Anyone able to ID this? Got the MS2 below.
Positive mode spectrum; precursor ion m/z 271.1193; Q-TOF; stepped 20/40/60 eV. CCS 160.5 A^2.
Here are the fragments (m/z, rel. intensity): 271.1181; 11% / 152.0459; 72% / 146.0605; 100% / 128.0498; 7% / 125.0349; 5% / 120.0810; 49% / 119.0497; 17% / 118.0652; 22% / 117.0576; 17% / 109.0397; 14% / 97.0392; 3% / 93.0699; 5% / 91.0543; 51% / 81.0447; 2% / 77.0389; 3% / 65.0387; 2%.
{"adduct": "[M+H]+", "formula": "C14H14N4O2", "groups": "urea; benzene ring", "smiles": "C1c2ccccc2CN1C(=O)Nc1nccn(C)c1=O"}
